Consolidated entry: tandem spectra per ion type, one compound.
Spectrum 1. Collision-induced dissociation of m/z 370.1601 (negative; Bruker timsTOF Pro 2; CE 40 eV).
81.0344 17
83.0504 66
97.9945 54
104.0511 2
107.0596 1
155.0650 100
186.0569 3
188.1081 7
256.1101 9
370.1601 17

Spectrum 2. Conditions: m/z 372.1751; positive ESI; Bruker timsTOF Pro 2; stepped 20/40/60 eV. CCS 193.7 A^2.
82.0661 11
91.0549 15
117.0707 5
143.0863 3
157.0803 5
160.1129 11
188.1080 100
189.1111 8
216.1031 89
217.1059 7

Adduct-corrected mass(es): 371.1674 from 370.1601 as [M-H]-, 371.1678 from 372.1751 as [M+H]+.
Give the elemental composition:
C20H25N3O2S
Top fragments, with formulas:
from the [M-H]- precursor, 188.1081 C12H14NO-; 155.0650 C7H11N2S-; 97.9945 C3H2N2S-; 83.0504 C5H7O-; 81.0344 C5H5O-
Translate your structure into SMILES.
CC(C)(C)c1cnc(NC(=O)C(c2ccccc2)N2CCCCC2=O)s1
Name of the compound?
N-(5-tert-butyl-1,3-thiazol-2-yl)-2-(2-oxopiperidin-1-yl)-2-phenylacetamide
